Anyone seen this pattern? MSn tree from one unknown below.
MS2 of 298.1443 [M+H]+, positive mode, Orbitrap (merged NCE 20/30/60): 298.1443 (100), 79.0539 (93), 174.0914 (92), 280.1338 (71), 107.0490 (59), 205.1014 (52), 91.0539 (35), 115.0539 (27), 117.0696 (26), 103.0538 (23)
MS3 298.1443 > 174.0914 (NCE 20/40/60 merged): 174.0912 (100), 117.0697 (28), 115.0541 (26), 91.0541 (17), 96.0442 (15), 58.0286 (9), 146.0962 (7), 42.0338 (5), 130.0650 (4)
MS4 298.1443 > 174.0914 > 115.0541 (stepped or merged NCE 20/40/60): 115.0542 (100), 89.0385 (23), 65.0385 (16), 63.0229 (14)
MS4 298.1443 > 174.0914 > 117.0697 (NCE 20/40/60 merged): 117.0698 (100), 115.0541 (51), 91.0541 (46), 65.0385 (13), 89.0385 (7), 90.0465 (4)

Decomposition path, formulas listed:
C18H20NO3+ -(C7H8O2)-> C11H12NO+ -(C2H5NO)-> C9H7+
C18H20NO3+ -(C7H8O2)-> C11H12NO+ -(C2H3NO)-> C9H9+
{"formula": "C18H19NO3", "name": "L-Clausenamide", "smiles": "CN1C(=O)C(O)C(c2ccccc2)C1C(O)c1ccccc1", "main_genus": "Clausena"}
